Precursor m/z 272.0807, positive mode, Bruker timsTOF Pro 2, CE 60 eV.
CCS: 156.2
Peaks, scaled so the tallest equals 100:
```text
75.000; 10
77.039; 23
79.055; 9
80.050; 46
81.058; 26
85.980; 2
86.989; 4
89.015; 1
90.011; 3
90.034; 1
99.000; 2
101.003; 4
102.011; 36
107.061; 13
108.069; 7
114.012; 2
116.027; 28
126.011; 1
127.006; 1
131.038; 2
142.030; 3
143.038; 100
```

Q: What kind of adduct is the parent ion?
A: [M+H]+
Q: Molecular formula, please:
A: C11H14ClN3O3
Q: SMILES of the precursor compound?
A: O=C(O)C1(NC(=O)Cn2nc(C)c(Cl)c2C)CC1
